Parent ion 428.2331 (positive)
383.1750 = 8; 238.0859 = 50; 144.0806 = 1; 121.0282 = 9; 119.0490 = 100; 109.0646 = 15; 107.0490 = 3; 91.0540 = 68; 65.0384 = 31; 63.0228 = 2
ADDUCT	[M+H]+
FORMULA	C27H29N3O2
PRECURSOR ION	C27H30N3O2+
FRAGMENTS	238.0859 C15H12NO2+, 119.0490 C8H7O+, 91.0540 C7H7+
DIAGNOSTIC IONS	91.0540 = benzyl/tropylium
CLASS	Benzenoids > Benzene and substituted derivatives > Anilides
NAME	Mozavaptan
SMILES	Cc1ccccc1C(=O)Nc1ccc(C(=O)N2CCCC(N(C)C)c3ccccc32)cc1
INSTRUMENT	Orbitrap ID-X, MSn scans merged into one pseudo-MS2
COLLISION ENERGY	NCE 20/30/40/60 merged
